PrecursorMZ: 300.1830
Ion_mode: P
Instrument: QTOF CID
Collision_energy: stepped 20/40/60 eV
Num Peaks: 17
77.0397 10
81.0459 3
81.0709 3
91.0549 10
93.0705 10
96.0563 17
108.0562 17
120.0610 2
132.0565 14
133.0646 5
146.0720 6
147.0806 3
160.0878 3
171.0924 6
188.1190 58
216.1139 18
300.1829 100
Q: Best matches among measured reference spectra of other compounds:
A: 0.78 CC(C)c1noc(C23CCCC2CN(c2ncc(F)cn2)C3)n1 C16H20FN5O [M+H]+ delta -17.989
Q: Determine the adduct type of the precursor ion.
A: [M+H]+
Q: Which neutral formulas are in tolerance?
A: C13H22FN5O2 (-0.1 ppm), C16H21N5O (+3.7 ppm), C12H27ClFN3O2 (-6.2 ppm), C13H25N5OS (-7.5 ppm); 15 CHNOPSFCl formulas within 10 ppm
Q: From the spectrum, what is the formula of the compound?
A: C16H21N5O
Q: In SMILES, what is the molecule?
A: CC(C)c1noc(C23CCCC2CN(c2cccnn2)C3)n1
